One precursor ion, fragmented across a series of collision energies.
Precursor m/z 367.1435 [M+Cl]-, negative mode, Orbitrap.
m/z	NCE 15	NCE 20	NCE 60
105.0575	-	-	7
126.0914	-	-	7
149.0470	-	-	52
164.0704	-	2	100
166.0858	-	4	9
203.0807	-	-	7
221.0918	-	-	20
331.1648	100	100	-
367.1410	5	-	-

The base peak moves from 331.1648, C18H23N2O4-, at the lowest energy to 164.0704, C9H10NO2-, at the highest.
1. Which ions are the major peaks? 331.1648 C18H23N2O4-; 221.0918 C11H13N2O3-; 164.0704 C9H10NO2-; 149.0470 C8H7NO2-
2. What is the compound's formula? C18H24N2O4
3. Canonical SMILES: COC(=O)c1ccc(NC(=O)CNC(=O)C2CCCCC2)c(C)c1
